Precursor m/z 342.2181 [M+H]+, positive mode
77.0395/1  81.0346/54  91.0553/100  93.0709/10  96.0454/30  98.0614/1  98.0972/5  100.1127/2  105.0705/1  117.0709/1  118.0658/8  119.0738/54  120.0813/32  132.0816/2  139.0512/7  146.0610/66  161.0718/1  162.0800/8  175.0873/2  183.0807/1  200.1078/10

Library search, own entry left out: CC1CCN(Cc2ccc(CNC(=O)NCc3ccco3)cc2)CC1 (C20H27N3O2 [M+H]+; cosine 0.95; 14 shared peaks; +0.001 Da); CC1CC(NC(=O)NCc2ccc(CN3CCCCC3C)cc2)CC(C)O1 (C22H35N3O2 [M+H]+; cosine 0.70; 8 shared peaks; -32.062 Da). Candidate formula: C20H27N3O2. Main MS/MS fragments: 146.0610 C9H8NO+; 120.0813 C8H10N+; 119.0738 C8H9N+; 91.0553 C7H7+; 81.0346 C5H5O+. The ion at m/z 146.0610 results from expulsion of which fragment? C11H20N2O. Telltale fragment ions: 91.0553 = benzyl/tropylium. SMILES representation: CC1CCCN(Cc2ccc(CNC(=O)NCc3ccco3)cc2)C1. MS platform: Bruker timsTOF Pro 2. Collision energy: 40 eV. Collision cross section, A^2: 190.4.
